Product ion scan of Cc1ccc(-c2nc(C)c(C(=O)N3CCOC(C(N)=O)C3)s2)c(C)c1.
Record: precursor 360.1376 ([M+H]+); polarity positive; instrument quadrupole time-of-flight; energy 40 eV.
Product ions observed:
86.060 <5%> [C4H8NO+] 132.081 <7%> 149.043 <21%> 202.069 <100%> [C12H12NS+] 204.070 <8%> 230.064 <89%> [C13H12NOS+] 232.063 <7%> 360.138 <4%> [C18H22N3O3S+]
Collision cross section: 186.6
